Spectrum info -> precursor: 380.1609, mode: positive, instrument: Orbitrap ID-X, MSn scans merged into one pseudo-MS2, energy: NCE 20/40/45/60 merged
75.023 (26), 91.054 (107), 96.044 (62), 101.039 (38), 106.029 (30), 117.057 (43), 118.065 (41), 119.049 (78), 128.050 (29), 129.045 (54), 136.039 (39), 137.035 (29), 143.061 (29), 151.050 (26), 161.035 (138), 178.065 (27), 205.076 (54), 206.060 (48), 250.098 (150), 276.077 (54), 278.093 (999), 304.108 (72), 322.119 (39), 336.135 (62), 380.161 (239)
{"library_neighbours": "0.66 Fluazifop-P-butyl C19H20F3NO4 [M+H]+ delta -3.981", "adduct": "[M+H]+", "formula": "C21H21N3O4", "precursor_ion": "C21H22N3O4+", "fragments": "336.135 C19H18N3O3+; 322.119 C18H16N3O3+; 304.108 C18H14N3O2+; 278.093 C16H12N3O2+; 276.077 C16H10N3O2+; 250.098 C15H12N3O+; 118.065 C8H8N+; 117.057 C8H7N+", "class": "Benzodiazines", "groups": "alcohol, methoxy, aniline nitrogen, benzene ring, pyrimidine, alkyne", "smiles": "C#Cc1cccc(Nc2ncnc3cc(OCCOC)c(OCCO)cc23)c1"}
